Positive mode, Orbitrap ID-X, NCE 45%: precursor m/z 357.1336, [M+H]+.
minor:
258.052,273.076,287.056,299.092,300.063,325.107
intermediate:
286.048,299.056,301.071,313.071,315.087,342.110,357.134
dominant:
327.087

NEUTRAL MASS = 356.1260
PRECURSOR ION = C20H21O6+
NEUTRAL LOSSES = CH3 (a methyl radical) to 342.110
FORMULA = C20H20O6
RDBE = 11
CLASS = Phenalenes / Phenalenones
GROUPS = ketone; phenol; methoxy; benzene ring
NAME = (+/-)-Deoxyherqueinone
SMILES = c1(C)cc(O)c2c3c(c(O)c4c(c13)OC(C)C4(C)C)C(O)=C(OC)C2=O
